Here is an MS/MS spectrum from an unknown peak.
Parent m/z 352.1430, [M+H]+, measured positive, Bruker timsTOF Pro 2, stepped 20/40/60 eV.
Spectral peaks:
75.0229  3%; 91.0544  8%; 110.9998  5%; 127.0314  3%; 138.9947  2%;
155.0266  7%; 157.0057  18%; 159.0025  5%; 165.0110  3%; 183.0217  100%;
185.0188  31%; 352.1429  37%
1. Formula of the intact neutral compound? C17H22ClN3O3
2. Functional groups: tertiary amine; urea; benzene ring; piperidine; aryl chloride
3. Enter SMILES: O=C1NCCN1C1CCCN(Cc2cc3c(cc2Cl)OCCO3)C1
